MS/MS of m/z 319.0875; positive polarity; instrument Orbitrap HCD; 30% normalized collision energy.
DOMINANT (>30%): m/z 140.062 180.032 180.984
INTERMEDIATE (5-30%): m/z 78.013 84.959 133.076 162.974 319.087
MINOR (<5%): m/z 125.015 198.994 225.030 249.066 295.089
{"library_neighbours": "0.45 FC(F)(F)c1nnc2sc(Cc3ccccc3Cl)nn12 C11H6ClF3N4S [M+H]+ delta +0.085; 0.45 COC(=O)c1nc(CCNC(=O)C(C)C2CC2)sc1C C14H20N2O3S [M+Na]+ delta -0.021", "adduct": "[M+H]+", "neutral_mass": "318.0796", "candidate_formulas": "C10H22O7S2 (-1.5 ppm), C14H12ClFN6 (+2.0 ppm), C9H20FN2O5PS (-3.9 ppm); 41 CHNOPSFCl formulas within 5 ppm", "formula": "C14H12ClFN6", "groups": "nitrile, pyridine, piperazine, pyrimidine, aryl fluoride, aryl chloride", "smiles": "N#Cc1cnc(N2CCN(c3ncc(F)cn3)CC2)c(Cl)c1", "name": "5-Chloro-6-[4-(5-fluoropyrimidin-2-yl)piperazin-1-yl]pyridine-3-carbonitrile"}
